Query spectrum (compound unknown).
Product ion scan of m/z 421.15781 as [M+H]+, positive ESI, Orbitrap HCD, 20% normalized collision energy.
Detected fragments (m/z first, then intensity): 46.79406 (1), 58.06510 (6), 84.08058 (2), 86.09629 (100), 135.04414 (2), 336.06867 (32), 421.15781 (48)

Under [M+H]+, neutral M equals 421.15781 - 1.0073 = 420.1505 Da.
5 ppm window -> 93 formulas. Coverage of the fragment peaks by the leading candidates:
C16H20N8O6 -0.1 ppm, 99%
C24H24N2O3S -0.5 ppm, 99%
C18H23F3N2O6 -0.7 ppm, 99%
C12H24F4N8S2 +0.9 ppm, 99%
Equal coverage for C24H24N2O3S and C16H20N8O6 in the MS/MS; the formula we report is C24H24N2O3S (-0.5 ppm, RDBE 14).
Top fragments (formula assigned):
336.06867 C19H14NO3S+, loss of piperidine (C5H11N)
86.09629 C5H12N+, loss of C19H13NO3S
58.06510 C3H8N+, loss of C21H17NO3S
The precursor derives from SZL P1-41 (C24H24N2O3S), SMILES N1(Cc2c(O)c(CC)cc3c(=O)c(-c4nc5ccccc5s4)coc23)CCCCC1.
Into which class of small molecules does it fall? 1-benzopyrans
